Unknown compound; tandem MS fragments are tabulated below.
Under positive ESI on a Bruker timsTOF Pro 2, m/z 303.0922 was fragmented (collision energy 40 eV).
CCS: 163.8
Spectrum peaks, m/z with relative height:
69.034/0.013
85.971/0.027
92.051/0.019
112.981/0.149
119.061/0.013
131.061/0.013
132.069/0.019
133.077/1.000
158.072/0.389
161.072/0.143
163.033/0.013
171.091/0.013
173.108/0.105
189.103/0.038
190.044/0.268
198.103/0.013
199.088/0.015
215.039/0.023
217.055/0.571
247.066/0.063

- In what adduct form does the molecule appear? [M+H]+
- Candidate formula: C14H14N4O2S
- What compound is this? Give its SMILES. CC1CN(C(=O)c2cnsn2)c2ccccc2N(C)C1=O
